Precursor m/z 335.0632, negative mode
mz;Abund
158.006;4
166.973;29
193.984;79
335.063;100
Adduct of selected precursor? [M-H]-
Formula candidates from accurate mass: C16H17ClN2O2S (+1.6 ppm), C12H15F6O2P (-2.7 ppm), C12H13N6O4P (-9.3 ppm); 109 CHNOPSFCl formulas within 10 ppm
Formula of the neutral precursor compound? C16H17ClN2O2S
Which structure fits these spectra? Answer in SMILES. CC1(C(=O)O)CCN(Cc2nc(-c3cccc(Cl)c3)cs2)C1
MS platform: Bruker timsTOF Pro 2
Collision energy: stepped 20/40/60 eV
CCS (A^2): 190.5
